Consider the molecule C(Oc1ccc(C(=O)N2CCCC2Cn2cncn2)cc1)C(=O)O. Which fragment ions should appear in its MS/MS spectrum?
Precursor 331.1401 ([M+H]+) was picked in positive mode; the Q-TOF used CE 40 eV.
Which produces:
(121.029, 0.26) (175.100, 0.04) (179.034, 1.00) (203.095, 0.20) (204.102, 0.13) (262.108, 0.72)
